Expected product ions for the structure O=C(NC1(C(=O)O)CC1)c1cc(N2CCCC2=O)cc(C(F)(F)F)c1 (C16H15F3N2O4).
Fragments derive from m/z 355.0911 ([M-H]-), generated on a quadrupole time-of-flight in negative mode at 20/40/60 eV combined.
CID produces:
INTENSE, >30% at m/z 228.064 [C11H9F3NO-] 311.101 [C15H14F3N2O2-] 355.091 [C16H14F3N2O4-].
MODERATE, 5-30% at m/z 84.044 [C4H6NO-] 253.024 [C11H4F3N2O2-] 282.062.
FAINT, <5% at m/z 143.014 155.023 251.081 [C13H10F3N2-].
Ion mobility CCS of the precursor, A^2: 188.6
